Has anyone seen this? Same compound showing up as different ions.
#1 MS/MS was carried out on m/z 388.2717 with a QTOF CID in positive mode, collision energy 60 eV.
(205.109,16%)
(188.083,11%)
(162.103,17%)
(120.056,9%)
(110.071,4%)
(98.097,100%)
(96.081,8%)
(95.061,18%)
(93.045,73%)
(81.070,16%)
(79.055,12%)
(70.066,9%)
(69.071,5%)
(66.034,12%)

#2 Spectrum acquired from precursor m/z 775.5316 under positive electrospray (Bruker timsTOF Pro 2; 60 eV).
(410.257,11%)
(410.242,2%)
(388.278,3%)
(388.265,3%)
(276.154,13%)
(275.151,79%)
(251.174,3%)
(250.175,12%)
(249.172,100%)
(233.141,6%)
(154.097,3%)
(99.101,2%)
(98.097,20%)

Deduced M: 387.2644 from 388.2717 as [M+H]+; 387.2622 from 775.5316 as [2M+H]+.
{"formula": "C21H33N5O2", "fragments": "from the [2M+H]+ precursor, 275.151 C14H19N4O2+, 249.172 C13H21N4O+, 233.141 C12H17N4O+, 98.097 C6H12N+", "smiles": "CC(=O)N(Cc1cncnc1)C1CCCN(C(=O)NC2CCC(C)CC2)CC1"}
